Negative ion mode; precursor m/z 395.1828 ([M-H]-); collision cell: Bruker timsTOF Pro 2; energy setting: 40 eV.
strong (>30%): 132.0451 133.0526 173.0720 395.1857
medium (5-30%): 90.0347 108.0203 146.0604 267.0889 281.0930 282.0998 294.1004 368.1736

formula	C20H24N6O3
smiles	Cc1noc2nc(C3CC3)cc(C(=O)Nc3cnn(CCN4CCOCC4)c3)c12
